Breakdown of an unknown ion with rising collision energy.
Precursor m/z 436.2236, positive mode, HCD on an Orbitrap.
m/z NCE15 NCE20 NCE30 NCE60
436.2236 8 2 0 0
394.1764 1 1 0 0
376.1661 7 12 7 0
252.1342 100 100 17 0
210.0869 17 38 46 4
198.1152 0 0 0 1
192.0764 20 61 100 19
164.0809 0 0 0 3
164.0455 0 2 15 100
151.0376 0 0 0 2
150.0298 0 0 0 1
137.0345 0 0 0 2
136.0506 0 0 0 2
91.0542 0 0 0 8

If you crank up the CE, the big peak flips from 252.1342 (C12H18N3O3+) to 164.0455 (C7H6N3O2+).
- In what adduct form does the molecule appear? [M+H]+
- Which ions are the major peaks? 376.1661 C22H22N3O3+, 252.1342 C12H18N3O3+, 210.0869 C9H12N3O3+, 192.0764 C9H10N3O2+, 164.0455 C7H6N3O2+
- Formula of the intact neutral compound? C25H29N3O4
- Propose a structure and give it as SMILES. CC(C)OCCCN1CC2=C(C1=O)C(c1ccc(OCc3ccccc3)cc1)NC(=O)N2
